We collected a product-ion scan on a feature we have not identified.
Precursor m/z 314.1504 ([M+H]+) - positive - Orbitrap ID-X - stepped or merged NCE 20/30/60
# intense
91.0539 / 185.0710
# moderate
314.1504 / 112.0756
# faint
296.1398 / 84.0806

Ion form [M+H]+; neutral M computed as 314.1504 - 1.0073 = 313.1431.
There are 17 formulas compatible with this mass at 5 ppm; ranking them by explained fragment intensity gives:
C17H19N3O3 +1.5 ppm, 100%
C10H19N9OS -0.7 ppm, 58%
C14H20FN3O4 -2.1 ppm, 58%
C10H19N9OS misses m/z 185.0710; C17H19N3O3 gets it as C11H9N2O+.
The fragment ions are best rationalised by C17H19N3O3 (delta +1.5 ppm, RDBE 10).
Assigned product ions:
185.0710 C11H9N2O+, loss of C6H11NO2
112.0756 C6H10NO+, loss of C11H10N2O2
91.0539 C7H7+, loss of C10H13N3O3; benzyl/tropylium
Final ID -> O=C(O)C1CCCN(C(=O)c2cnn(Cc3ccccc3)c2)C1 | C17H19N3O3
Alternative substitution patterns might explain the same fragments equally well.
